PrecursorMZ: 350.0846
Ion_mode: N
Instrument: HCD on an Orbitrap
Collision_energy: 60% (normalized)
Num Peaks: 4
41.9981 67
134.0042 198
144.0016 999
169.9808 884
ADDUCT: [M+Cl]-
FORMULA: C14H19ClFN3O2
PRECURSOR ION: C14H19Cl2FN3O2-
DIAGNOSTIC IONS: 41.9981 = cyanate
GROUPS: alcohol, tertiary amine, urea, benzene ring, piperazine, aryl fluoride, aryl chloride
SMILES: CC(O)CN1CCN(C(=O)Nc2cc(F)cc(Cl)c2)CC1
